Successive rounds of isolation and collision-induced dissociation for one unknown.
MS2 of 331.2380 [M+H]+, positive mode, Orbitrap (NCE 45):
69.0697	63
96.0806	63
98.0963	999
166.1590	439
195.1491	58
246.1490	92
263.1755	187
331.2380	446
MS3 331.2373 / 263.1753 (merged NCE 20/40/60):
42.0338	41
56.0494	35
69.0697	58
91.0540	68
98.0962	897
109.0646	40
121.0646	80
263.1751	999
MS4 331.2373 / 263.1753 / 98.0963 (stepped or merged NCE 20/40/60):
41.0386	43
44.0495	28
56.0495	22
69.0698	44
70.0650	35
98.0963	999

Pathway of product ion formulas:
C20H31N2O2+, minus C5H8 gives C15H23N2O2+, minus C9H11NO2 gives C6H12N+
{"formula": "C20H30N2O2", "smiles": "Cc1cccc(OCC(=O)NCC2CCN(C3CCCC3)CC2)c1"}
